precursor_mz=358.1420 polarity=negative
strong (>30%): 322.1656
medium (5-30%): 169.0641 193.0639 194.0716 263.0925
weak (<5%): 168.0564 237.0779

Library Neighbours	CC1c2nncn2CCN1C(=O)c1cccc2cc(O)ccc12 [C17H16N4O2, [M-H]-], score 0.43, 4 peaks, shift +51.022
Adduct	[M+Cl]-
Formula	C18H21N5O
Fragments	322.1656 C18H20N5O-; 263.0925 C15H11N4O-; 194.0716 C12H8N3-; 193.0639 C12H7N3-; 169.0641 C10H7N3-
Neutral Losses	ClH (hydrogen chloride) to 322.1656
Smiles	CN(C)CC(C)NC(=O)c1cccc2[nH]c(-c3ccncc3)nc12
Instrument	Orbitrap ID-X
Collision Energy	stepped or merged NCE 15/20/60
